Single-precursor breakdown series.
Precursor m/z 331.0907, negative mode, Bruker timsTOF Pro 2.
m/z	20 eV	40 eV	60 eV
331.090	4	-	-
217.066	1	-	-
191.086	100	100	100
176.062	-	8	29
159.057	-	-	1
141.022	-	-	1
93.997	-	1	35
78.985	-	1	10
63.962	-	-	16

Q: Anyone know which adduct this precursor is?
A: [M-H]-
Q: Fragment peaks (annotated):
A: 191.086 C7H15N2O2S-; 176.062 C6H12N2O2S-; 93.997 CH4NO2S-; 78.985 CH3O2S-; 63.962 O2S-
Q: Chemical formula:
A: C12H20N4O3S2
Q: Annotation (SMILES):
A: CS(=O)(=O)NC1CCCCC1NC(=O)NCc1nccs1
